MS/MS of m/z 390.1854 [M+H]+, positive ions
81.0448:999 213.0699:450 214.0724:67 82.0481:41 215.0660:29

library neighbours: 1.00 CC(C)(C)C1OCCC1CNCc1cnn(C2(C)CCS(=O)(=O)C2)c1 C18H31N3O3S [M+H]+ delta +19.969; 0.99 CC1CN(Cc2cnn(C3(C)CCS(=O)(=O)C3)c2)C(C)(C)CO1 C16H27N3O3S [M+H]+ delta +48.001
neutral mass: 389.1773
formula: C20H27N3O3S
fragments: 81.0448 C4H5N2+
rdbe: 9
smiles: CC1(n2cc(CNCC3CCOC3c3ccccc3)cn2)CCS(=O)(=O)C1
instrument: Bruker timsTOF Pro 2
collision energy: 40 eV
ccs: 189.3
